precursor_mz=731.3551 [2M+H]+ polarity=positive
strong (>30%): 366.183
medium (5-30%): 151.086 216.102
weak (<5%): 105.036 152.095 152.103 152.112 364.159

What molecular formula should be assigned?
C21H23N3O3
Which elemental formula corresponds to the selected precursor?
C42H47N6O6+
Translate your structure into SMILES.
CC1CN(C(=O)C2CCN(C(=O)c3ccccc3)CC2)c2cccnc2O1
Instrument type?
Bruker timsTOF Pro 2
Energy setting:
40 eV
Collision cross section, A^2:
284.1
